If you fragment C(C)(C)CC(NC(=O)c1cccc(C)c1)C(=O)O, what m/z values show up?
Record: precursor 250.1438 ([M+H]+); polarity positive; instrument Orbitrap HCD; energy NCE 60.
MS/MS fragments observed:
mass <- c(65.0382, 91.0538, 109.0644, 119.0488)
int <- c(81, 1000, 579, 749)
label <- c("C5H5+", "C7H7+", NA, "C8H7O+")
